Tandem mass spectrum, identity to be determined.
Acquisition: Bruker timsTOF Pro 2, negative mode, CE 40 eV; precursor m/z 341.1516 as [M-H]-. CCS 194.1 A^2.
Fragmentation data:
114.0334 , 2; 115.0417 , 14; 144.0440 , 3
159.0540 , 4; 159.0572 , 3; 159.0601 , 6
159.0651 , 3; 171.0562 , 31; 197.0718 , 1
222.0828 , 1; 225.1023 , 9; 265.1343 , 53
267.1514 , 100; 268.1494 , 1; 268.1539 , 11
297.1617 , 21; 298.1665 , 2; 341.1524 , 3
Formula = C19H22N2O4
Groups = carboxylic acid, amide, benzene ring, indole, piperidine
Smiles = O=C(O)C1CCOC1C1CCN(C(=O)c2ccc3[nH]ccc3c2)CC1
